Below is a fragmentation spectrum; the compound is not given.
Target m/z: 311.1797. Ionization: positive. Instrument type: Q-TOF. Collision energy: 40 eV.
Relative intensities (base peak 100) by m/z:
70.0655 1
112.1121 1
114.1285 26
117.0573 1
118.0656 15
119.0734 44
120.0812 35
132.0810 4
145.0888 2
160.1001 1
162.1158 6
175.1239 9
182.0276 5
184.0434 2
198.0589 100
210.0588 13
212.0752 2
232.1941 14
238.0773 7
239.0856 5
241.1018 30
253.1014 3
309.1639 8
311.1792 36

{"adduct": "[M+H]+", "formula": "C16H26N2O2S", "smiles": "CC(C)CCN1CCN(c2ccc(S(C)(=O)=O)cc2)CC1", "name": "1-(4-methanesulfonylphenyl)-4-(3-methylbutyl)piperazine"}
